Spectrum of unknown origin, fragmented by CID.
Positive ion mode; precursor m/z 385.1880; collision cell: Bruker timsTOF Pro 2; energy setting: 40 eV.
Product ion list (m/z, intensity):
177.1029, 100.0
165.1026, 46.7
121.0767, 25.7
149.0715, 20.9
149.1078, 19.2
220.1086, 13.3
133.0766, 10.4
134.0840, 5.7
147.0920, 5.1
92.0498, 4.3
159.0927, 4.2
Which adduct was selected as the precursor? [M+H]+. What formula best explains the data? C20H24N4O4. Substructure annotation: aniline nitrogen, urea, benzene ring, pyridine, morpholine. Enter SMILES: O=C(NCc1cccnc1N1CCOCC1)NCC1COc2ccccc2O1.
